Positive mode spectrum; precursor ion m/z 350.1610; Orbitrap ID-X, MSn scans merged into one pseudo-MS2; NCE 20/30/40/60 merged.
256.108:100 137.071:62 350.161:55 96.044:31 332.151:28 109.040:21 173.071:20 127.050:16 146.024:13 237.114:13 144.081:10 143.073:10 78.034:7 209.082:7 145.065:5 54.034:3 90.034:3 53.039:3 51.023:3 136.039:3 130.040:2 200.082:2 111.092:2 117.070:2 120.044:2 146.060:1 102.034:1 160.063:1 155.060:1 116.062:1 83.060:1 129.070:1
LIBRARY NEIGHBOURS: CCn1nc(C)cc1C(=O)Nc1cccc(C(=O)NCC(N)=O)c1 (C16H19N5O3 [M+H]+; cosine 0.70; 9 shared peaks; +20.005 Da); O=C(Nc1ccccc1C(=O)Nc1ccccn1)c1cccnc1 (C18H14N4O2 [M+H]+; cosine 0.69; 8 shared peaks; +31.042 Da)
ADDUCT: [M+H]+
CANDIDATE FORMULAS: C19H19N5O2 (-0.4 ppm), C16H23ClF3N3 (+1.3 ppm), C11H23N7O4S (+1.4 ppm), C18H23NO6 (+3.4 ppm), C14H27F4NS2 (+4.6 ppm); 26 CHNOPSFCl formulas within 5 ppm
FORMULA: C19H19N5O2
PRECURSOR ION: C19H20N5O2+
SMILES: CCn1nc(C)cc1C(=O)Nc1cccc(C(=O)Nc2ccccn2)c1
